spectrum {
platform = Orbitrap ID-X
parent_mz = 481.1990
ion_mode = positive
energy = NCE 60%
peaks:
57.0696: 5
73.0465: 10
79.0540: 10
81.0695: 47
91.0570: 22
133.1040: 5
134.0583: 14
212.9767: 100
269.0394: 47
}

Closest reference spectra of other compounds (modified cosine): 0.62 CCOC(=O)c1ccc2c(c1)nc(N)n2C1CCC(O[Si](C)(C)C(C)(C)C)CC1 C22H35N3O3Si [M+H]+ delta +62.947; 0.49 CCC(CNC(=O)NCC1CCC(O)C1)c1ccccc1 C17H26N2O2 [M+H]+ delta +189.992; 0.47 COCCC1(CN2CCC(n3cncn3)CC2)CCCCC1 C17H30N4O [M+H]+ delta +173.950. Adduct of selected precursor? [M+H]+. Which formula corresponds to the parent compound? C22H37BrN4OSi. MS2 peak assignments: 269.0394 C10H14BrN4+; 212.9767 C6H6BrN4+; 81.0695 C6H9+. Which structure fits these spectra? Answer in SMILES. Brc1cn(C2CCC(O[Si](C)(C)C(C)(C)C)CC2)c2nc(NCCCC)ncc12.
